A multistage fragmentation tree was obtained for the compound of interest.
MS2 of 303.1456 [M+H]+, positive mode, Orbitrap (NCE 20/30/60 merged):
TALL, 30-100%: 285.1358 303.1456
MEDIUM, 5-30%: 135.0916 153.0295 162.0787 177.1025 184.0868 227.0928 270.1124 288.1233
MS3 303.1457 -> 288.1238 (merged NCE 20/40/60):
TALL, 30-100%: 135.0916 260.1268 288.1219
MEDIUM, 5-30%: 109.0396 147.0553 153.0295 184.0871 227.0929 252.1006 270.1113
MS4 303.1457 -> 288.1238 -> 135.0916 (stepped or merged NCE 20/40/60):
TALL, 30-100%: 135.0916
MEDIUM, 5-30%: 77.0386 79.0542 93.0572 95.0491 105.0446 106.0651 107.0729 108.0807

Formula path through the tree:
C15H19N4O3+ -(CH3)-> C14H16N4O3+ -(C6H5N2O3)-> C8H11N2+
1. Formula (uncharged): C15H18N4O3
2. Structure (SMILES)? C(=O)(O)c1cnn(C)c1C(=O)Nc1cccc(N(C)C)c1C
